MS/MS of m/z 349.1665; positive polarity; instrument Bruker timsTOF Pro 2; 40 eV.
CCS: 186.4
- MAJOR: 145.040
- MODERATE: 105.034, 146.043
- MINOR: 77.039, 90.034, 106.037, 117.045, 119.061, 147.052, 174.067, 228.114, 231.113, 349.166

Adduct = [M+H]+
Formula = C20H20N4O2
Smiles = c12ccccn1c(C(=O)N1CCC(NC(=O)c3ccccc3)CC1)cn2
